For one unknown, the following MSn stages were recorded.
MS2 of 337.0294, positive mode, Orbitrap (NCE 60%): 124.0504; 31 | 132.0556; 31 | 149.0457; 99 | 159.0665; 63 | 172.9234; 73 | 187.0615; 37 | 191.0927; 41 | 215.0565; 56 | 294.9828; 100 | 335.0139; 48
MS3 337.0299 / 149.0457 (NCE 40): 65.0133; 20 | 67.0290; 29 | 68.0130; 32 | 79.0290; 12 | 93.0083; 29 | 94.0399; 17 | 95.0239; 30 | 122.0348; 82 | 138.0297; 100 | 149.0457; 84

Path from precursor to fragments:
C13H14BrN4O2+, minus C7H9BrO gives C6H5N4O+
{"adduct": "[M+H]+", "formula": "C13H13BrN4O2", "smiles": "O=C(Nc1cnc(N2CCCC2)nc1)c1ccc(Br)o1"}
